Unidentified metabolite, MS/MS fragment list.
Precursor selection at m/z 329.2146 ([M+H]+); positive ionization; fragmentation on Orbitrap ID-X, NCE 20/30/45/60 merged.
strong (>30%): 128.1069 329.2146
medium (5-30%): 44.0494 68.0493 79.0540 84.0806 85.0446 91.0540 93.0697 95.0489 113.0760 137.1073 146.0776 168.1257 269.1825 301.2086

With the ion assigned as [M+H]+, the free molecule has mass 329.2146 - 1.0073 = 328.2073.
There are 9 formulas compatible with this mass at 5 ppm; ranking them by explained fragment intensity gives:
C16H26F2N4O -0.4 ppm, 100%
C11H24N10O2 -3.2 ppm, 74%
C18H30ClFN2 -2.5 ppm, 61%
C19H25FN4 +3.0 ppm, 53%
C13H27F3N4O2 -3.9 ppm, 38%
Discriminating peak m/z 85.0446: C16H26F2N4O explains as C5H6F+; C11H24N10O2 has no candidate.
Most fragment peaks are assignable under C16H26F2N4O, so it is kept (-0.4 ppm, RDBE 5).
Fragment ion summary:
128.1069 C7H14NO+, loss of C9H13F2N3
113.0760 C7H10F+, loss of C9H17FN4O
93.0697 C7H9+, loss of C9H18F2N4O
91.0540 C7H7+, loss of C9H20F2N4O
85.0446 C5H6F+, loss of C11H21FN4O
84.0806 C5H10N+, loss of C11H17F2N3O; tetrahydropyridinium (piperidine type)
79.0540 C6H7+, loss of C10H20F2N4O
68.0493 C4H6N+, loss of C12H21F2N3O
44.0494 C2H6N+, loss of C14H21F2N3O
Everything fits COC1CCN(Cc2cn(CCC3CCCC3(F)F)nn2)CC1, a C16H26F2N4O molecule.
